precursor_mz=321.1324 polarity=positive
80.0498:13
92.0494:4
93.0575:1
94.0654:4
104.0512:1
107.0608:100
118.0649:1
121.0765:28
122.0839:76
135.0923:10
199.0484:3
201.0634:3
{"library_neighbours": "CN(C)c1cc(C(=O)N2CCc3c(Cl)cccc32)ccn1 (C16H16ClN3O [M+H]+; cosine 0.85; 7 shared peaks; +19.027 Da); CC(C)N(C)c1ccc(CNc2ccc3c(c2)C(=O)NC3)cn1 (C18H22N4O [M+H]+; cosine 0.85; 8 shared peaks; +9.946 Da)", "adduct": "[M+H]+", "formula": "C16H15F3N4", "precursor_ion": "C16H16F3N4+", "smiles": "CN(Cc1ccncc1)Cc1nc2cc(C(F)(F)F)ccc2[nH]1", "instrument": "Bruker timsTOF Pro 2", "collision_energy": "40 eV", "ccs": "165.9"}
